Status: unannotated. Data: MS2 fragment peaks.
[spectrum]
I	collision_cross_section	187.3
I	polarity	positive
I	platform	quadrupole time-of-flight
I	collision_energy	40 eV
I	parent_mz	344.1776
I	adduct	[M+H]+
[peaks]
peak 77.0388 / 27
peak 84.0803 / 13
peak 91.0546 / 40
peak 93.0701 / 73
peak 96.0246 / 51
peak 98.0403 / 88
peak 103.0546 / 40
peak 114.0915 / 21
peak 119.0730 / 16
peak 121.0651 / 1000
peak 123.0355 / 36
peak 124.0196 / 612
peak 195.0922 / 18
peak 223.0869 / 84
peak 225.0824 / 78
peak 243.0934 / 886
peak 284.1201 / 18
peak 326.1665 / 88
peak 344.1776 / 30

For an [M+H]+ ion, the uncharged species has mass 344.1776 - 1.0073 = 343.1703 Da.
Taking C19H22FN3O2 from the 46 candidates at 10 ppm (+2.1 ppm error, RDBE 10).
Explaining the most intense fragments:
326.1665 C19H21FN3O+, loss of water (H2O)
243.0934 C14H12FN2O+, loss of C5H11NO
223.0869 C14H11N2O+, loss of C5H12FNO
124.0196 C6H3FNO+, loss of C13H20N2O
98.0403 C5H5FN+, loss of C14H18N2O2
Q: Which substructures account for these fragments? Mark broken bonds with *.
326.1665 *C1CCN(CCc2ccc(NC(=O)c3ccncc3F)cc2)CC1
243.0934 *CCc1ccc(NC(=O)c2ccncc2F)cc1
223.0869 *CCc1ccc(NC(=O)c2ccncc2*)cc1
124.0196 *C(=O)c1ccncc1F
The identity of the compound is O=C(Nc1ccc(CCN2CCC(O)CC2)cc1)c1ccncc1F, formula C19H22FN3O2.
